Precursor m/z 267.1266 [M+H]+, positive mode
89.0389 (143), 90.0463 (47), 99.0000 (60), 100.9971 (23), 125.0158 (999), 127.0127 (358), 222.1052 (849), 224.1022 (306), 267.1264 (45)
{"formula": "C14H19ClN2O", "fragments": "222.1052 C13H17ClN+; 125.0158 C7H6Cl+; 90.0463 C7H6+; 89.0389 C7H5+", "neutral_losses": "CH3NO (formamide (or NH3 + CO)) to 222.1052", "smiles": "NC(=O)C1(NCc2cccc(Cl)c2)CCCCC1", "instrument": "Bruker timsTOF Pro 2", "collision_energy": "stepped 20/40/60 eV", "ccs": "163.7"}
